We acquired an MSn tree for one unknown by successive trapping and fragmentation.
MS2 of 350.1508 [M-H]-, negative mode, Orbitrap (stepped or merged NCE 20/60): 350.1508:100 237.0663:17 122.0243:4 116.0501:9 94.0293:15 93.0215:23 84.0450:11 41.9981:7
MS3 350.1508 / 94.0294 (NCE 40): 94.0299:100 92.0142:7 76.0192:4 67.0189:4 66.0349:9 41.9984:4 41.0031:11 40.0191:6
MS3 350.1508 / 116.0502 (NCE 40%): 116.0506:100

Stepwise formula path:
C20H20N3O3-, minus C15H16N2O2 gives C5H4NO-
C20H20N3O3-, minus C12H14N2O3 gives C8H6N-
What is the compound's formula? C20H21N3O3. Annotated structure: c1cc(C(=O)N2CC(CCN3CCCC3=O)c3ccccc32)cc(=O)[nH]1.
